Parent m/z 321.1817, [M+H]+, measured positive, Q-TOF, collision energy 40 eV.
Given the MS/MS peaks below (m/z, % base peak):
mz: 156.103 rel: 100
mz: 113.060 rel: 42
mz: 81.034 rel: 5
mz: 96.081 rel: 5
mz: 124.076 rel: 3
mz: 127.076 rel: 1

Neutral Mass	320.1736
Precursor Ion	C17H25N2O4+
Fragments	156.103 C8H14NO2+, 124.076 C7H10NO+, 113.060 C6H9O2+, 96.081 C6H10N+, 81.034 C5H5O+
Formula	C17H24N2O4
Rdbe	7
Groups	ester; amide; methoxy; tertiary amine; benzene ring; piperidine
Smiles	COC(=O)C1CCN(CC(=O)Nc2cc(C)ccc2OC)CC1
